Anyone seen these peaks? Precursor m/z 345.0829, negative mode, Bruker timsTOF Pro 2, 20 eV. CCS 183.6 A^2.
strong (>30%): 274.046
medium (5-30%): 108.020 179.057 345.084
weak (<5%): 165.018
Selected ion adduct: [M-H]-. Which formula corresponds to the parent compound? C16H15FN4O2S. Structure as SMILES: Cc1c(C(=O)Nc2ccn(CCC(N)=O)n2)sc2cc(F)ccc12.
